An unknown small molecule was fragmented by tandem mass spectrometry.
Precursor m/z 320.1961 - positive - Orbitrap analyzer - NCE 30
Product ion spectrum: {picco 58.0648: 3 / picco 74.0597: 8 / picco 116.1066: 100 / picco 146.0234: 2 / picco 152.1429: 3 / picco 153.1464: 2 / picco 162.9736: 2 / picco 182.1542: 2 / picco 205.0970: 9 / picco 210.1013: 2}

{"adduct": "[M+H]+", "formula": "C17H25N3O3", "smiles": "CCCNC(=O)c1cccc(NC(=O)N2CCOCC(C)C2)c1"}
